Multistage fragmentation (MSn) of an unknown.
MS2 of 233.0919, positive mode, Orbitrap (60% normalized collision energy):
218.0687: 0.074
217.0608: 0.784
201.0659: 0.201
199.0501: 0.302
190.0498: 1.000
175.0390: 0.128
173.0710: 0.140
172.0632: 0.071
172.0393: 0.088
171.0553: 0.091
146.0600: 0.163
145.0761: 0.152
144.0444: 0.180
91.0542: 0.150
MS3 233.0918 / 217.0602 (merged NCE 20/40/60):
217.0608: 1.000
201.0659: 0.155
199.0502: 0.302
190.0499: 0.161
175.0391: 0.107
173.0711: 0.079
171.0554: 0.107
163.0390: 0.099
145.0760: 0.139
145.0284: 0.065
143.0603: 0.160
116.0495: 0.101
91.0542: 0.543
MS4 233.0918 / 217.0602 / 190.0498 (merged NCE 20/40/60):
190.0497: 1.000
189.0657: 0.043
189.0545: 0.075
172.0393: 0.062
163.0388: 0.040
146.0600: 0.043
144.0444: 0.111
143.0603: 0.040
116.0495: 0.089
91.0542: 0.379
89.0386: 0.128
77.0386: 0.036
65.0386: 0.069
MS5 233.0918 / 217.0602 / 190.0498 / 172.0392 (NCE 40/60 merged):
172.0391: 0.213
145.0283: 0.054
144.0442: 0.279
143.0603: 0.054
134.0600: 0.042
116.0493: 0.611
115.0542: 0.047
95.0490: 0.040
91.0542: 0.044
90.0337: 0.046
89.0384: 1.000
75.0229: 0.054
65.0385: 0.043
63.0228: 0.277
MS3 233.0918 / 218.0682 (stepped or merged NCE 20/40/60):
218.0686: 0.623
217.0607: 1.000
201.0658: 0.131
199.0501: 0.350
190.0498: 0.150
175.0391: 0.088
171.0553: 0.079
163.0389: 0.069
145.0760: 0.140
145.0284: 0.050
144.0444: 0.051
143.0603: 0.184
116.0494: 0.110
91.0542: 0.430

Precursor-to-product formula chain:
C12H13N2O3+, minus CH4 gives C11H9N2O3+, minus CHN gives C10H8NO3+, minus H2O gives C10H6NO2+
C12H13N2O3+, minus CH3 gives C11H10N2O3+
1. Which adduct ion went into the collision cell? [M+H]+
2. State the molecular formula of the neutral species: C12H12N2O3
3. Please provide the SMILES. COc1ccc(C(=O)O)cc1-c1ccnn1C
4. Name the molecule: 4-methoxy-3-(1-methyl-1H-pyrazol-5-yl)benzoic acid
